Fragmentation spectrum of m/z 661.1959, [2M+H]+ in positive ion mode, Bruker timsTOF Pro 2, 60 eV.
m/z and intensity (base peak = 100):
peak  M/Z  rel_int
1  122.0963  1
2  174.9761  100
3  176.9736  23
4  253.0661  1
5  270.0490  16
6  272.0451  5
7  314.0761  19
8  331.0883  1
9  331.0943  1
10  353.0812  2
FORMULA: C15H17ClF2N2O2
PRECURSOR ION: C30H35Cl2F4N4O4+
SMILES: C1(CC(N)=O)CCCN(C(=O)c2cc(F)c(Cl)cc2F)CC1
